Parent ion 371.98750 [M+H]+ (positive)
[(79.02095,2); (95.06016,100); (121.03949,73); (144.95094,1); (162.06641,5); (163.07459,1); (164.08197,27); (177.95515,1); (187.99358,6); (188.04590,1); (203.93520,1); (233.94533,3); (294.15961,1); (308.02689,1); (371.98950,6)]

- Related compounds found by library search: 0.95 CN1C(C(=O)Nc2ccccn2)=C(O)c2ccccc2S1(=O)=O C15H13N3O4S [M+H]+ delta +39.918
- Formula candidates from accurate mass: C13H10ClN3O4S2 (+0.3 ppm), C8H13ClF2NO7PS (-1.3 ppm), C9H13Cl2F2NO6S (-1.7 ppm), C13H3FN7O2PS (+3.1 ppm), C13H5Cl2F2N5O2 (+3.7 ppm); 70 CHNOPSFCl formulas within 5 ppm
- State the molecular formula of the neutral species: C13H10ClN3O4S2
- Identify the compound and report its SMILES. CN1C(C(=O)Nc2ccccn2)=C(O)c2sc(Cl)cc2S1(=O)=O
- Compound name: Lornoxicam
- Which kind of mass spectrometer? Orbitrap ID-X
- Collision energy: 20% (normalized)
